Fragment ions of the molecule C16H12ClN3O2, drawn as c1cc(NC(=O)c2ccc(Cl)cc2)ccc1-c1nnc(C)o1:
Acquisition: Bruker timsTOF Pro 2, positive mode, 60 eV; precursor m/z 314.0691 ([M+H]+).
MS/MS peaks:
# Dominant (above 30% of base peak)
111.0005 [C6H4Cl+] 138.9955 [C7H4ClO+]
# Intermediate (5-30%)
75.0235 [C6H3+] 121.0296 93.0345
# Minor (below 5%)
119.0375 74.0153 [C6H2+]
Collision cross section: 177.6
